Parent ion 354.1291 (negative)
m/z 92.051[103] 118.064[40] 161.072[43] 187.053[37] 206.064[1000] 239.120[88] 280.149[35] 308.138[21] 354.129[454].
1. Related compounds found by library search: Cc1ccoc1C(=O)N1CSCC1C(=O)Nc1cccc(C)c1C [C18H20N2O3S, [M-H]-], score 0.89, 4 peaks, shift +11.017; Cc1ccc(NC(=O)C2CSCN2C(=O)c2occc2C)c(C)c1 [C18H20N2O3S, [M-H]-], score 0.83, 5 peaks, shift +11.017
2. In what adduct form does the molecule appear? [M-H]-
3. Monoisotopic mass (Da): 355.1354
4. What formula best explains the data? C19H21N3O2S
5. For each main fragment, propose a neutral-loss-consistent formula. 206.064 C11H12NOS-; 161.072 C9H9N2O-; 92.051 C6H6N-
6. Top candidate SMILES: Cc1ccc(C(=O)N2CSCC2C(=O)Nc2ccc(C)c(C)c2)cn1
7. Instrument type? Bruker timsTOF Pro 2
8. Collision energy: stepped 20/40/60 eV
9. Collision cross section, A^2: 194.2
